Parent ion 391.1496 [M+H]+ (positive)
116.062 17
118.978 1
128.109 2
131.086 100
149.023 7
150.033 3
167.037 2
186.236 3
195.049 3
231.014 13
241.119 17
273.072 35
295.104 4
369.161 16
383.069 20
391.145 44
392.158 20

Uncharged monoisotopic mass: 390.1413
Formula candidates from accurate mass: C20H23FN2O3S (+2.5 ppm), C16H22N8S2 (+3.7 ppm), C15H23F5N2O2S (+5.9 ppm), C14H28FO9P (-8.1 ppm); 137 CHNOPSFCl formulas within 10 ppm
From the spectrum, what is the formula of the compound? C20H23FN2O3S
Which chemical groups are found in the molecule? aniline nitrogen, sulfonamide, benzene ring, morpholine, aryl fluoride
Propose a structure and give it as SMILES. O=S(=O)(c1cc(NCc2ccccc2C2CC2)ccc1F)N1CCOCC1
Which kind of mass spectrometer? Bruker timsTOF Pro 2
CE: 20 eV
Collision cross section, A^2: 211.4
